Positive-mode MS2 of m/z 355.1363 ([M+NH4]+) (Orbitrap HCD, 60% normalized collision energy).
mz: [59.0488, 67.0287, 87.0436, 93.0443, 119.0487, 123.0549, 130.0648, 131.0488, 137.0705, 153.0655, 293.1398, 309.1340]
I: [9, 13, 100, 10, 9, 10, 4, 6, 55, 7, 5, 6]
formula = C16H14F3N3O2
smiles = CC(C(=O)N1Cc2ccccc2C1)n1nc(C(F)(F)F)ccc1=O
